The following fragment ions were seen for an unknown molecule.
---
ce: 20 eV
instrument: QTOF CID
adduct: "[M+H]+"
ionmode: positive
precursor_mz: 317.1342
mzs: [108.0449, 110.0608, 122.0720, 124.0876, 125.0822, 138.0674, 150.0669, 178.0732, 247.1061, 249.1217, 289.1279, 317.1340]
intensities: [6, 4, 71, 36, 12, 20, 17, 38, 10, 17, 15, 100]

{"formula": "C12H15F3N6O", "groups": "amide, aniline nitrogen, trifluoromethyl", "name": "N-(1-cyclopropyl-2,2,2-trifluoroethyl)-4,5-dimethyl-4H,7H-[1,2,3,4]tetrazolo[1,5-a]pyrimidine-6-carboxamide", "smiles": "CC1=C(C(=O)NC(C2CC2)C(F)(F)F)Cn2nnnc2N1C"}
